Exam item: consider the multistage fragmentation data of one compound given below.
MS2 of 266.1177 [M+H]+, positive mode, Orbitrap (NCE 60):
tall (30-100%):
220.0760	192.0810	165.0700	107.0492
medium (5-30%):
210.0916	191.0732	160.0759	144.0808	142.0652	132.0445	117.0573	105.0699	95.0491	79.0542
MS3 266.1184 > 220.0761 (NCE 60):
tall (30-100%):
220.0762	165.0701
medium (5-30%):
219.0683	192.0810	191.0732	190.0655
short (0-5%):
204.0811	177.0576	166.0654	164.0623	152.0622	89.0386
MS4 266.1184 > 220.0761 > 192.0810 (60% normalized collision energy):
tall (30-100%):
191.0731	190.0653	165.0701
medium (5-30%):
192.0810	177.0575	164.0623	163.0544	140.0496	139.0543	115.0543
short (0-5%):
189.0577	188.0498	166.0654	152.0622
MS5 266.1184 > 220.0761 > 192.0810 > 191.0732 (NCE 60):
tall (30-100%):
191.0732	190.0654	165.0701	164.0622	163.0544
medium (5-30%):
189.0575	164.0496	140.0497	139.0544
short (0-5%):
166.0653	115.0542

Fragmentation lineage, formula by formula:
C17H16NO2+ -(C2H6O)-> C15H10NO+ -(CO)-> C14H10N+ -(H)-> C14H9N+
1. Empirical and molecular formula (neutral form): C17H15NO2
2. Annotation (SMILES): c12ccccc1NC(=O)C2=Cc1ccccc1OCC
